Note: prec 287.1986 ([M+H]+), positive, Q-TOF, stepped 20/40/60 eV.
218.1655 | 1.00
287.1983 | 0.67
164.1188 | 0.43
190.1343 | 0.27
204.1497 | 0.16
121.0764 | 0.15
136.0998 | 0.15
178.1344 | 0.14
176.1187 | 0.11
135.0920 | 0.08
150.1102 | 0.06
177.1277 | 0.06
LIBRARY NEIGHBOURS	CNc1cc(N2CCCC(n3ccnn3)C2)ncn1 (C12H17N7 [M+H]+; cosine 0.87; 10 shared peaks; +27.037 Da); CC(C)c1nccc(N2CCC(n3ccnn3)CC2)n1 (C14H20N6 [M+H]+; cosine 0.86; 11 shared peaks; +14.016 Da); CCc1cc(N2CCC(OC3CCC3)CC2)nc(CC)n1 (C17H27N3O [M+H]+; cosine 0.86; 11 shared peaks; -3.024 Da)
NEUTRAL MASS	286.1906
FORMULA	C15H22N6
FRAGMENTS	218.1655 C13H20N3+, 190.1343 C11H16N3+, 164.1188 C9H14N3+
RDBE	8
SMILES	CCc1cc(N2CCCC(n3ccnn3)C2)nc(CC)n1
